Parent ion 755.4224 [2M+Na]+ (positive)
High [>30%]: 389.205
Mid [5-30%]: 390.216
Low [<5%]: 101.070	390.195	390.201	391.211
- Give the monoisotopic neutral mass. 366.2168
- State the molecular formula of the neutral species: C20H26N6O
- Fragmentation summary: 389.205 C20H26N6NaO+
- Name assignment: N-methyl-2-{4-[2-(pyridin-3-yl)-5H,6H,7H-cyclopenta[d]pyrimidin-4-yl]-1,4-diazepan-1-yl}acetamide
- Canonical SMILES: CNC(=O)CN1CCCN(c2nc(-c3cccnc3)nc3c2CCC3)CC1
- MS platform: Bruker timsTOF Pro 2
- Collision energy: 20/40/60 eV combined
